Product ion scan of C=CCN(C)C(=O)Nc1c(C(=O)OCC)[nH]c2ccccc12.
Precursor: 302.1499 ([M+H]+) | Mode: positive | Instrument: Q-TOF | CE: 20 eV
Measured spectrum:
70.0651 / 5 [C4H8N+]
72.0808 / 17 [C4H10N+]
98.0604 / 100 [C5H8NO+]
185.0351 / 60 [C10H5N2O2+]
199.0866 / 3 [C12H11N2O+]
203.0454 / 11 [C10H7N2O3+]
215.0692 / 15
231.0769 / 60 [C12H11N2O3+]
256.1080 / 15 [C14H14N3O2+]
302.1499 / 8 [C16H20N3O3+]
